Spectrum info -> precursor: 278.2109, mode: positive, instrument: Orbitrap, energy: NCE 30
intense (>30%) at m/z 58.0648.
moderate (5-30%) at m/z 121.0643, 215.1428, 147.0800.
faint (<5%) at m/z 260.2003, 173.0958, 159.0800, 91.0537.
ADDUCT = [M+H]+
FORMULA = C17H27NO2
FRAGMENTS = 215.1428 C15H19O+; 121.0643 C8H9O+; 58.0648 C3H8N+
DIAGNOSTIC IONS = 58.0648 = dimethyliminium
RDBE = 5
CLASS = Benzenoids > Phenol ethers > Anisoles
SMILES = COc1ccc(C(CN(C)C)C2(O)CCCCC2)cc1
NAME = venlafaxine
